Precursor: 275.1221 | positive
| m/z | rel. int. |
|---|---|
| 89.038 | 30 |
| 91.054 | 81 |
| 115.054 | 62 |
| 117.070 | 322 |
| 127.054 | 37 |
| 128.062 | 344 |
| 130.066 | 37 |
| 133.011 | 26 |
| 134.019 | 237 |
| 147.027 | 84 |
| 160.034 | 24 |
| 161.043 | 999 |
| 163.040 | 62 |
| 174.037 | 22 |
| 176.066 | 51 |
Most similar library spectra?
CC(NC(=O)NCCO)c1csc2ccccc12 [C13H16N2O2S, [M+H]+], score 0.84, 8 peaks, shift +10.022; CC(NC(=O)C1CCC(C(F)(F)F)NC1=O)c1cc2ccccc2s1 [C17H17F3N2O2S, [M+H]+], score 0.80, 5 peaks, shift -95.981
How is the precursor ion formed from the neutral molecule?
[M+H]+
Empirical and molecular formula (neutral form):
C15H18N2OS
Notable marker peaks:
91.054 = benzyl/tropylium
Structure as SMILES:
CNC(=O)Cc1nc(-c2ccc(C(C)C)cc2)cs1
Instrument:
Bruker timsTOF Pro 2
CE:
60 eV
CCS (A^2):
168.3
